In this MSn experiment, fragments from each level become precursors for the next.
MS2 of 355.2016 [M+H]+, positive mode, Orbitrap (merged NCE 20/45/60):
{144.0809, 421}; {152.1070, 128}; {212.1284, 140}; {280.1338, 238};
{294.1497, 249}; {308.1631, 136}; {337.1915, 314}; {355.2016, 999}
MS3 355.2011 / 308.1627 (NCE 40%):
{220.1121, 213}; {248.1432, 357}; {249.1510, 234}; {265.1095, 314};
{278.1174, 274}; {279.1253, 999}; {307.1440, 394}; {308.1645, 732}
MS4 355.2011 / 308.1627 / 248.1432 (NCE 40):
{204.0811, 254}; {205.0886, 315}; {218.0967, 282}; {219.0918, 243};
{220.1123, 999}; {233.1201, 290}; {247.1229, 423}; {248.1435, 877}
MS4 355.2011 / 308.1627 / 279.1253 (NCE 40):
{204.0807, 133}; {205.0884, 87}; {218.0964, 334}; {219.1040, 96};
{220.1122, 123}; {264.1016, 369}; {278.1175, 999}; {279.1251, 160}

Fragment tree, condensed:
C21H27N2O3+, minus CH5NO gives C20H22NO2+, minus C2H4O2 gives C18H18N+
C21H27N2O3+, minus CH5NO gives C20H22NO2+, minus C2H5 gives C18H17NO2+
{"formula": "C21H26N2O3", "np_class": "Alkaloids; Tryptophan alkaloids", "name": "vincamine", "smiles": "CCC12CCCN3CCc4c(n(c5ccccc45)C(O)(C(=O)OC)C1)C32", "main_genus": "Vinca"}
